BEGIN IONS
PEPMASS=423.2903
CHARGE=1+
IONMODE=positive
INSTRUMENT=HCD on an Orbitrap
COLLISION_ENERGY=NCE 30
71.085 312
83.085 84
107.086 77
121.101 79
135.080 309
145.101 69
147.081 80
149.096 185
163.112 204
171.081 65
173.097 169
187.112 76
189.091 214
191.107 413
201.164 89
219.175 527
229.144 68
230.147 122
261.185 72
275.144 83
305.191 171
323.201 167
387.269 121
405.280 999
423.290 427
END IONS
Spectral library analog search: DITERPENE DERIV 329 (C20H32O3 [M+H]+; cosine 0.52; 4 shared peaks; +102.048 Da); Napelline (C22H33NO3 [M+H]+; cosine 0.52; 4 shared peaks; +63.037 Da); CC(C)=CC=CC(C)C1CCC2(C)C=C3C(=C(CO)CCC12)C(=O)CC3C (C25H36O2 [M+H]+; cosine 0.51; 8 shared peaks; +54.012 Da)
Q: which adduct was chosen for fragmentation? [M+H-2H2O]+
Deduce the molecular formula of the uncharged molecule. C28H42O5
Superclass/class: Steroids and steroid derivatives / Oxosteroids
NP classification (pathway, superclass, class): Terpenoids / Steroids
Which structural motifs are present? ketone, alcohol, steroid-type tetracycle
Which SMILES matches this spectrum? CC(C)C(C)C(O)C1CC23CC(=O)C4(O)C(=C2CCC3C1C)C=CC1(O)CC(O)CCC14C
Putative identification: 3,5,9,23-Tetrahydroxy-18,22-cycloergosta-6,8(14)-dien-11-one
